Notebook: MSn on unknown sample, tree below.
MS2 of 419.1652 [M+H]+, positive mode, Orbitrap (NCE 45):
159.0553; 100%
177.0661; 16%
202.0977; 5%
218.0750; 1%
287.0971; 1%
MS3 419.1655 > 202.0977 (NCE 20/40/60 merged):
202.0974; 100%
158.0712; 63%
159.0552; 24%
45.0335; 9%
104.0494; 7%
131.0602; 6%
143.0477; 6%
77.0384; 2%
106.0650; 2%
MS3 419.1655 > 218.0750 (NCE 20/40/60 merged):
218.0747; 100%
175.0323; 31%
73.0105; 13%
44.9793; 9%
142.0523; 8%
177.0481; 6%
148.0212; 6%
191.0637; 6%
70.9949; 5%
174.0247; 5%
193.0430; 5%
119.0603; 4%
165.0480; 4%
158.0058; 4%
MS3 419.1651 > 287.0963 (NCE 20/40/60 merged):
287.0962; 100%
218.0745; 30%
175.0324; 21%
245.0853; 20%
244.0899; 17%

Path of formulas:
C22H23N6OS+ -(C11H11N3S)-> C11H12N3O+
C22H23N6OS+ -(C11H11N3O)-> C11H12N3S+
C22H23N6OS+ -(C8H8N2)-> C14H15N4OS+
{"formula": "C22H22N6OS", "smiles": "Cc1csc(-c2ccc(N3CCN(C(=O)c4nn(C)c5ccccc45)CC3)nc2)n1", "name": "1-METHYL-3-{4-[5-(4-METHYL-1,3-THIAZOL-2-YL)PYRIDIN-2-YL]PIPERAZINE-1-CARBONYL}-1H-INDAZOLE"}
